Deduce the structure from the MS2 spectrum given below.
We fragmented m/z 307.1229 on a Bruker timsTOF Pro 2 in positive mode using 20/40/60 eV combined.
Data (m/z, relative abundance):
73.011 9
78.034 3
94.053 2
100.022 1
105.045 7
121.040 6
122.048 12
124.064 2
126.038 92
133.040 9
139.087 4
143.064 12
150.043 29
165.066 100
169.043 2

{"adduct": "[M+H]+", "formula": "C14H18N4O2S", "smiles": "O=C(Nc1ccc(OC)nc1C)NC(C)c1ncc(C)s1", "name": "1-(6-methoxy-2-methylpyridin-3-yl)-3-[1-(5-methyl-1,3-thiazol-2-yl)ethyl]urea"}
